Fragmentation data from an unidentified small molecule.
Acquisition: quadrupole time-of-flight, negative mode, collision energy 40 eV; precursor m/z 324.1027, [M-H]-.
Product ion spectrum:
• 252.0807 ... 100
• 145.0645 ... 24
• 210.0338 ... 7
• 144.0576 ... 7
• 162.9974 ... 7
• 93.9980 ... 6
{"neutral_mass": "325.1096", "precursor_ion": "C14H18N3O4S-", "fragments": "252.0807 C11H14N3O2S-; 210.0338 C8H8N3O2S-; 162.9974 C7H3N2OS-", "formula": "C14H19N3O4S", "rdbe": "7", "groups": "carboxylic acid; sulfonamide; benzene ring; pyrazole", "smiles": "CC(C)n1ncc2cc(S(=O)(=O)N(C)CCC(=O)O)ccc21"}
